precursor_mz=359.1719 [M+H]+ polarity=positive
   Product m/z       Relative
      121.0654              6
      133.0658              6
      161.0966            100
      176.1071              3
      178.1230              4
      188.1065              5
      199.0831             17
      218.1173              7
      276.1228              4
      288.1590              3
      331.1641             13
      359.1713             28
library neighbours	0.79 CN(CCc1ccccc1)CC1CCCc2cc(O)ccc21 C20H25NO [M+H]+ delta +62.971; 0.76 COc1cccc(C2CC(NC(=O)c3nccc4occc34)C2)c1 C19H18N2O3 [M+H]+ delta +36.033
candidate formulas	C18H22N4O4 (+1.4 ppm), C15H23FN4O5 (-1.7 ppm), C15H28F2O5S (+5.8 ppm); 67 CHNOPSFCl formulas within 10 ppm
formula	C18H22N4O4
fragments	199.0831 C7H11N4O3+; 188.1065 C12H14NO+; 161.0966 C11H13O+; 133.0658 C9H9O+; 121.0654 C8H9O+
rdbe	10
smiles	COc1ccccc1C1(CNC(=O)c2cn(C3COCC3O)nn2)CC1
instrument	Bruker timsTOF Pro 2
collision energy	20 eV
ccs	187.8
